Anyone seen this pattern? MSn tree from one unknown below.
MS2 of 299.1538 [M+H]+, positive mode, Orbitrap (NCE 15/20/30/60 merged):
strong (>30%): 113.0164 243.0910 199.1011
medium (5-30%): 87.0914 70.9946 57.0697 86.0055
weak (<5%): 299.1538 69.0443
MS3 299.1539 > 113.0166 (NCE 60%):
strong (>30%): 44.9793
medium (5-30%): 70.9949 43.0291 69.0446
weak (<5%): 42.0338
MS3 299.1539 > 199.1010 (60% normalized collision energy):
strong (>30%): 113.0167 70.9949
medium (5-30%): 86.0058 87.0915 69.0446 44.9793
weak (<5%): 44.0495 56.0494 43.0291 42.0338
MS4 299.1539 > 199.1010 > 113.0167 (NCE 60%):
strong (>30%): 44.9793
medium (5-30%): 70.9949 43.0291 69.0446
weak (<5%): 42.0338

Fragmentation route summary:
C13H23N4O2S+ -(C9H18N2O2)-> C4H5N2S+
C13H23N4O2S+ -(C5H8O2)-> C8H15N4S+ -(C4H10N2)-> C4H5N2S+
Neutral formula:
C13H22N4O2S
What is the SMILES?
N1(Cc2csc(N)n2)CCN(C(=O)OC(C)(C)C)CC1
